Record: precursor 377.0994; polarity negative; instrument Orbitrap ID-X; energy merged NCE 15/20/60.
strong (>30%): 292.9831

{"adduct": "[M+Cl]-", "neutral_mass": "342.1304", "formula": "C15H17F3N4O2", "smiles": "c1c(C)noc1CNC(=O)Cn1nc(C(F)(F)F)c2c1CCCC2"}
